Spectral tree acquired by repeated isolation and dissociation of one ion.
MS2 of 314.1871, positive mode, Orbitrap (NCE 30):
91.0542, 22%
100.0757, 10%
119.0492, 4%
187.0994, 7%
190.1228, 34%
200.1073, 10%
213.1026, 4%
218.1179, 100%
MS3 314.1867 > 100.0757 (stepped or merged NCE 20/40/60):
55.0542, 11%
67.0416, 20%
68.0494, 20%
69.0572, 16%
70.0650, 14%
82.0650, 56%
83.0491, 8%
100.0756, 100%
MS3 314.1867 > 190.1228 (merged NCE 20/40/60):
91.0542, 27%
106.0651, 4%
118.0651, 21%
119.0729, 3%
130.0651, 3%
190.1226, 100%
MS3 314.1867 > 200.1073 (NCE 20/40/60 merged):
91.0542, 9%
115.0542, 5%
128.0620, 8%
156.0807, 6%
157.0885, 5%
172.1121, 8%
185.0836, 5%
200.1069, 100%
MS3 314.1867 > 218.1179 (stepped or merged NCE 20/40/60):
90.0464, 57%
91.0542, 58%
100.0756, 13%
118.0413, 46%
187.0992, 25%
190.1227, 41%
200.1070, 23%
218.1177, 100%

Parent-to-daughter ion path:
C18H24N3O2+ -(C13H14N2O)-> C5H10NO+
C18H24N3O2+ -(C6H8N2O)-> C12H16NO+
C18H24N3O2+ -(C5H10N2O)-> C13H14NO+
C18H24N3O2+ -(C5H8N2)-> C13H16NO2+
- Note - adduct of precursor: [M+H]+
- Elemental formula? C18H23N3O2
- What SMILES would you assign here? Cc1cc(C)n(Cc2ccc(C(=O)N3CCC(CO)C3)cc2)n1
